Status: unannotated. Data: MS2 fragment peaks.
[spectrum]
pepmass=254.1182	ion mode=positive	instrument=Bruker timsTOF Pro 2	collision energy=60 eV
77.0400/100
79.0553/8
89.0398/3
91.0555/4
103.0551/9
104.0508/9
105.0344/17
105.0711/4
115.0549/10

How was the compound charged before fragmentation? [M+H]+
Neutral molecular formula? C16H15NO2
Top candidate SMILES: O=C(NC1(c2ccccc2)COC1)c1ccccc1
Exam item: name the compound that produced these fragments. N-(3-phenyloxetan-3-yl)benzamide
